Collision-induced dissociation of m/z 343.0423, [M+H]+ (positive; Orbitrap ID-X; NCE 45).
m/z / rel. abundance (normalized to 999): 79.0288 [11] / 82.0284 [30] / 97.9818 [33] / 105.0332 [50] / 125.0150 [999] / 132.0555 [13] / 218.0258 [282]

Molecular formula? C16H11ClN4OS
Q: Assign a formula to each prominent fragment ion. 218.0258 C9H6N4OS+, 125.0150 C7H6Cl+
Report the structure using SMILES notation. c1(-c2ccc3nnc(SCc4cccc(Cl)c4)n3n2)ccco1
